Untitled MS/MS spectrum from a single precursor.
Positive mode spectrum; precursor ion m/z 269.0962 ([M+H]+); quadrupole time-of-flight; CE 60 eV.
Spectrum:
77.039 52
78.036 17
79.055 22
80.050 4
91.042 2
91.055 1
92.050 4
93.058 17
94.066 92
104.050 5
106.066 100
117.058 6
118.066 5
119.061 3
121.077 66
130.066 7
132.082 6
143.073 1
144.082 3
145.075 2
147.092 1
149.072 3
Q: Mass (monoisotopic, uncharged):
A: 268.0882
Q: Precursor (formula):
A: C12H17N2O3S+
Q: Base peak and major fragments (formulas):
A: 121.077 C7H9N2+, 106.066 C7H8N+, 104.050 C7H6N+, 94.066 C6H8N+, 93.058 C6H7N+, 92.050 C6H6N+, 80.050 C5H6N+, 77.039 C6H5+
Q: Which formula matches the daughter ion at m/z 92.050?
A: C6H6N+
Q: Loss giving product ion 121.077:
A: C5H8O3S
Q: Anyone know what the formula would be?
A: C12H16N2O3S
Q: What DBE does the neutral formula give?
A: 6
Q: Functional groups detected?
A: amide; pyridine
Q: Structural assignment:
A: Cc1ccncc1CNC(=O)C1(S(C)(=O)=O)CC1
